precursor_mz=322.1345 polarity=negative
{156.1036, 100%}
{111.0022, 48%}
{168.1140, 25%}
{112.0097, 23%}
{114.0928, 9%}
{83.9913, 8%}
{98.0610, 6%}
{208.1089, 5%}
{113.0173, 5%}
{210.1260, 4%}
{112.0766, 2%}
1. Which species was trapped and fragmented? [M-H]-
2. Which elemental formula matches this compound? C14H21N5O2S
3. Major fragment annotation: 156.1036 C8H14NO2-, 114.0928 C6H12NO-, 98.0610 C5H8NO-
4. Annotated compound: 1-(2,6-dimethylmorpholin-4-yl)-3-({6-methylimidazo[2,1-b][1,3,4]thiadiazol-2-yl}amino)propan-1-one
5. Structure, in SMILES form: Cc1cn2nc(NCCC(=O)N3CC(C)OC(C)C3)sc2n1
6. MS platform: Bruker timsTOF Pro 2
7. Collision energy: 40 eV
8. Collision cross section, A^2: 177.4
